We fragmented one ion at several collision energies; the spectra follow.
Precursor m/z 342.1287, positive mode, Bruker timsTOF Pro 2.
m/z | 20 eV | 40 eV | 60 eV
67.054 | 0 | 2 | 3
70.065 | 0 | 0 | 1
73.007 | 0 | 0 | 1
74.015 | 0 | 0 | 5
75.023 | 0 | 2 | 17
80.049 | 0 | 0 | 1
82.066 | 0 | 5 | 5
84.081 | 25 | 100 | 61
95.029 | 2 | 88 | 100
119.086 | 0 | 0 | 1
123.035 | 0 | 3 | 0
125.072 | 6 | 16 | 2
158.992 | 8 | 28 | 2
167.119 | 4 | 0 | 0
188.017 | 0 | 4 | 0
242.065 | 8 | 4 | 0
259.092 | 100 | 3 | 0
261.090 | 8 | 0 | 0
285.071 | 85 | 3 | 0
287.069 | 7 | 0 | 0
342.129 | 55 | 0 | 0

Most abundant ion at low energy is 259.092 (C11H16FN2O2S+); at high energy it is 95.029 (C6H4F+).
adduct	[M+H]+
fragments	285.071 C12H14FN2O3S+; 259.092 C11H16FN2O2S+; 158.992 C6H4FO2S+; 95.029 C6H4F+; 84.081 C5H10N+; 75.023 C6H3+
formula	C15H20FN3O3S
smiles	C=CCNC(=O)N1CCCC(NS(=O)(=O)c2cccc(F)c2)C1
